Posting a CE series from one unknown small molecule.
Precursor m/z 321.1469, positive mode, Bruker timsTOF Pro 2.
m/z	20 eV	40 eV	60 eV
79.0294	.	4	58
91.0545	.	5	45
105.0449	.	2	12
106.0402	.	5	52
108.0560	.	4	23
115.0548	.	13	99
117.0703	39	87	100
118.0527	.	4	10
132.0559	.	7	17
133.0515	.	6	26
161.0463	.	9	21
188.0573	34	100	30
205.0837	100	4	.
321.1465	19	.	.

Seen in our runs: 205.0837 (C8H9N6O+) tops the low-energy scan, 117.0703 (C9H9+) tops the high-energy scan.
- The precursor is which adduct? [M+H]+
- Which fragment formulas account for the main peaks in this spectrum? 205.0837 C8H9N6O+, 188.0573 C8H6N5O+, 133.0515 C6H5N4+, 118.0527 C7H6N2+, 117.0703 C9H9+, 115.0548 C9H7+, 91.0545 C7H7+, 79.0294 C4H3N2+
- Formula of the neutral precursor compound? C17H16N6O
- Substance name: 3-(2,3-dihydro-1H-inden-1-yl)-1-[1-(pyrimidin-2-yl)-1H-pyrazol-4-yl]urea
- Structural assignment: O=C(Nc1cnn(-c2ncccn2)c1)NC1CCc2ccccc21
